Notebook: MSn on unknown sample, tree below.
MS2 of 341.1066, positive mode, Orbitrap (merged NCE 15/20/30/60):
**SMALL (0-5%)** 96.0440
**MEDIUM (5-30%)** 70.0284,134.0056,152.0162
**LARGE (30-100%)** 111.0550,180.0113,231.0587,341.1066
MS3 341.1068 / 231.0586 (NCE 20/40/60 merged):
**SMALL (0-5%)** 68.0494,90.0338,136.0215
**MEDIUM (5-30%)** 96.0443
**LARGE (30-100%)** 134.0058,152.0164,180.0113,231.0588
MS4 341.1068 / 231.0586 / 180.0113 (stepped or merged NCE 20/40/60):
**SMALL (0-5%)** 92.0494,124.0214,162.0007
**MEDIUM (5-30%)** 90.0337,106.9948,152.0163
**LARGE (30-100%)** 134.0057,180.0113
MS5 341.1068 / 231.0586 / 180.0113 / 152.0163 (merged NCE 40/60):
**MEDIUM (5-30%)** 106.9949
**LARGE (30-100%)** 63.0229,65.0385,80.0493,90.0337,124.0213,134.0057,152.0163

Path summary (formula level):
C17H17N4O2S+, minus C5H6N2O gives C12H11N2OS+
ADDUCT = [M+H]+
FORMULA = C17H16N4O2S
SMILES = Cc1nccc(OC2CCN(C(=O)c3nc4ccccc4s3)C2)n1
